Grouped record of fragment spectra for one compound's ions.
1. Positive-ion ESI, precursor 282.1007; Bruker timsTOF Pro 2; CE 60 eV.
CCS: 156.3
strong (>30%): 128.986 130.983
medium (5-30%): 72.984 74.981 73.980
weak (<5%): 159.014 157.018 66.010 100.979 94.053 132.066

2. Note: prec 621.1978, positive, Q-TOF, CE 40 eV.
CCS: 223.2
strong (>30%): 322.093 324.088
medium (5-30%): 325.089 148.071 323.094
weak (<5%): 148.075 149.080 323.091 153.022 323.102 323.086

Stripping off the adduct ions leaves 299.1040 from 282.1007 as [M+H-H2O]+, 299.1043 from 621.1978 as [2M+Na]+.
So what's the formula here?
C13H18ClN3O3
MS2 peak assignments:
from the [2M+Na]+ precursor, 322.093 C13H18ClN3NaO3+
Translate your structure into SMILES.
C1CC1N(CC(C)C(=O)O)C(=O)c1c(Cl)cnn1CC
Chemical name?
3-[1-(4-chloro-1-ethyl-1H-pyrazol-5-yl)-N-cyclopropylformamido]-2-methylpropanoic acid
